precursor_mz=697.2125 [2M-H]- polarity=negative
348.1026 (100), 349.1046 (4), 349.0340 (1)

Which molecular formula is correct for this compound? C16H19N3O4S. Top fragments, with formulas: 348.1026 C16H18N3O4S-. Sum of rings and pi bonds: 9. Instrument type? Bruker timsTOF Pro 2. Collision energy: stepped 20/40/60 eV. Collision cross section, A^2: 247.9.
